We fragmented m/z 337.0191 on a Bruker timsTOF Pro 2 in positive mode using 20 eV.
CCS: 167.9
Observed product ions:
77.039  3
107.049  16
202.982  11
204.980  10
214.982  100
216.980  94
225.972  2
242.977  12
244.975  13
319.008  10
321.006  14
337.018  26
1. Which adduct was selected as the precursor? [M+H]+
2. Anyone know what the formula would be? C14H13BrN2O3
3. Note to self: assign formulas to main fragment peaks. 319.008 C14H12BrN2O2+, 242.977 C8H8BrN2O2+, 214.982 C7H8BrN2O+, 202.982 C6H8BrN2O+, 107.049 C7H7O+
4. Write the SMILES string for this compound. c1c(Br)cc(NC(=O)COc2ccccc2)c(=O)n1C
